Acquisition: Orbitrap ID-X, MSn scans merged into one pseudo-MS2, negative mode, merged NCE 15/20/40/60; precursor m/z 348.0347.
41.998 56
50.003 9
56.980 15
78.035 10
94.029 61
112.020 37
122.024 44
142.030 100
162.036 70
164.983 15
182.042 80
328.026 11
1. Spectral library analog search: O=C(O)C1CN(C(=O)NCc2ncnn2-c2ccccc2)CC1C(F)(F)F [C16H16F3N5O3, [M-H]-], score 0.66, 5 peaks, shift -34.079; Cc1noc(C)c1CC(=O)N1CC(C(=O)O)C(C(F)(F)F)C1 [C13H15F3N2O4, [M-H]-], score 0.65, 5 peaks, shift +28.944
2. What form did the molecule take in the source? [M-H]-
3. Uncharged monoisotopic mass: 349.0418
4. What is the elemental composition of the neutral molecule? C14H14F3NO2S2
5. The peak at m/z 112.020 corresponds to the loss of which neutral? C9H10F2OS2
6. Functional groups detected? amide; alcohol; thiophene; trifluoromethyl
7. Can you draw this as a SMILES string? O=C(CCC(F)(F)F)NCC(O)c1ccc(-c2ccsc2)s1
